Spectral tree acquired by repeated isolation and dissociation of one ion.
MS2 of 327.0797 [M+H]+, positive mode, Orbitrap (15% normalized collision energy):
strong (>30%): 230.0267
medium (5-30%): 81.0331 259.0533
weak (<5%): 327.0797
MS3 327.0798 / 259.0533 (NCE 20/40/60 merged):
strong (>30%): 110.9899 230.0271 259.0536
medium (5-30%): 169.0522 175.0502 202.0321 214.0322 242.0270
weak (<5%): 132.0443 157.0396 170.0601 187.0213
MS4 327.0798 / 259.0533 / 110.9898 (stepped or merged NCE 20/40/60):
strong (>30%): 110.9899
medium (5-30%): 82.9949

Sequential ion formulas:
C17H15N2O3S+, minus C4H4O gives C13H11N2O2S+, minus C8H8N2O gives C5H3OS+
Proposed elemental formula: C17H14N2O3S. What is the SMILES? O=C(Nc1cccc(C(=O)NCc2ccco2)c1)c1cccs1.
